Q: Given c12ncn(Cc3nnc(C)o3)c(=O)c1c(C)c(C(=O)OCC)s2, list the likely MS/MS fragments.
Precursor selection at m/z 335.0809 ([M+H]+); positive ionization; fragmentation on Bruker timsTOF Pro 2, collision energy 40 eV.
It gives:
ProductMz Relative label
184.006 140
193.007 299 C8H5N2O2S+
211.018 1000 C8H7N2O3S+
221.039 348 C10H9N2O2S+
222.036 110
223.018 94 C9H7N2O3S+
239.049 206 C10H11N2O3S+
251.049 216 C11H11N2O3S+
Ion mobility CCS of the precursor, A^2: 179.9
